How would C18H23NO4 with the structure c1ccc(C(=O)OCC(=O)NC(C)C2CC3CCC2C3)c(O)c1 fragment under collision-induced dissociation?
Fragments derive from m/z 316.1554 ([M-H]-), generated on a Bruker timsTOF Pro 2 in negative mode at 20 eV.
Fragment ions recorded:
316.1556 <100> C18H22NO4-, 137.0244 <73> C7H5O3-, 258.1506 <43> C16H20NO2-, 75.0091 <7>, 196.1335 <4> C11H18NO2-, 151.0398 <4> C8H7O3-, 93.0342 <4> C6H5O-
CCS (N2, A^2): 175.9
